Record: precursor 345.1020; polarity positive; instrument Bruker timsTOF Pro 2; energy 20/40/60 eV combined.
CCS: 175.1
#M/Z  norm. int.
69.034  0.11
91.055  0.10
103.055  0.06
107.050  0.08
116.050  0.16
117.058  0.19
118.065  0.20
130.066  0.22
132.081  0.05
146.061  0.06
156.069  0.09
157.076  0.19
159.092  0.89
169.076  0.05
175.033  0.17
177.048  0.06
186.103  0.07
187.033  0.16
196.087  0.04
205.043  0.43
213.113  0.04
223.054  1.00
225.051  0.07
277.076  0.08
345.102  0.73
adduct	[M+H]+
neutral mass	344.0943
formula	C16H16N4O3S
fragments	223.054 C10H11N2O2S+, 205.043 C10H9N2OS+, 159.092 C10H11N2+
rdbe	11
smiles	Cc1ccccc1-n1ccnc1S(=O)(=O)Cc1noc(C2CC2)n1
